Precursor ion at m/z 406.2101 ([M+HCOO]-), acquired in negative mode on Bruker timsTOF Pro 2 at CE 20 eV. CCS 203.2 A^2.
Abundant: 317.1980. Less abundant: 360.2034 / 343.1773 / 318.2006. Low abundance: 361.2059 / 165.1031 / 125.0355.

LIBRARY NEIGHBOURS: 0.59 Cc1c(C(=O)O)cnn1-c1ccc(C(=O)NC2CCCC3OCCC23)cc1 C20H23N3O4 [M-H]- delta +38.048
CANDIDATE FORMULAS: C18H27N5O3 (+1.4 ppm), C15H31ClF3N3O (+3.1 ppm), C16H32N3O4P (-3.2 ppm), C15H31N5O3S (-7.9 ppm), C18H32FNO3S (+8.9 ppm); 25 CHNOPSFCl formulas within 10 ppm
FORMULA: C18H27N5O3
SMILES: CC(C)Cc1c[nH]c(C(=O)N2CC(N(C)C(=O)C3(NC(N)=O)CC3)C2)c1
